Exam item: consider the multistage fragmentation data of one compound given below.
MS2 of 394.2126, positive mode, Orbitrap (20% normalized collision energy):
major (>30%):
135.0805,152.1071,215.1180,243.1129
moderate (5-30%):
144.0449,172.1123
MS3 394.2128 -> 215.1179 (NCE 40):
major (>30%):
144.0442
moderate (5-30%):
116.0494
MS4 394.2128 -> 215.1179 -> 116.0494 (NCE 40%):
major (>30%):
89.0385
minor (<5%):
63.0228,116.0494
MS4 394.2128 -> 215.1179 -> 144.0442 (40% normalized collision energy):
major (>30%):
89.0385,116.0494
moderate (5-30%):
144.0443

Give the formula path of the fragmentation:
C23H28N3O3+ -(C10H13NO2)-> C13H15N2O+ -(C5H9NO)-> C8H6N+
C23H28N3O3+ -(C10H13NO2)-> C13H15N2O+ -(C4H9N)-> C9H6NO+
Q: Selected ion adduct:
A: [M+H]+
Q: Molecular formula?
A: C23H27N3O3
Q: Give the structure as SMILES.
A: COc1ccc(CCNC(=O)C(NC(=O)c2cc3ccccc3[nH]2)C(C)C)cc1
Q: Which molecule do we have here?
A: EiM08-08651
